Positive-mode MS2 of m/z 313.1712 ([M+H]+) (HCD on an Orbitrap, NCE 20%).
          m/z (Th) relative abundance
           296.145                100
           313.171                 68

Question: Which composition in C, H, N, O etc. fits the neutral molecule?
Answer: C19H21FN2O
Question: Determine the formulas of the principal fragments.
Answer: 296.145 C19H19FNO+
Question: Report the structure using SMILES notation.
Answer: NC(=O)c1c(F)cccc1N1CCC(Cc2ccccc2)CC1
